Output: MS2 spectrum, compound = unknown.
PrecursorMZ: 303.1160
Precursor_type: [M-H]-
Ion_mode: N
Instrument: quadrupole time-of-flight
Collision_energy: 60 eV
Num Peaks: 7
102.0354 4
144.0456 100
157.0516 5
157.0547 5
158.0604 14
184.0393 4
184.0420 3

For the [M-H]- case the neutral comes to 303.1160 + 1.0073 = 304.1233 Da.
Taking C16H17FN2O3 from the 44 candidates at 10 ppm (+3.1 ppm error, RDBE 9).
How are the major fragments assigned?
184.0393 C11H6NO2-, loss of C5H10FNO
158.0604 C10H8NO-, loss of C6H8FNO2
157.0516 C10H7NO-, loss of C6H9FNO2
144.0456 C9H6NO-, loss of C7H10FNO2
Identity: 1-{2-[(2S,4S)-4-fluoro-2-(hydroxymethyl)pyrrolidin-1-yl]-2-oxoethyl}-1,4-dihydroquinolin-4-one, C16H17FN2O3, structure C1C(F)CC(CO)N1C(=O)Cn1ccc(=O)c2ccccc21.
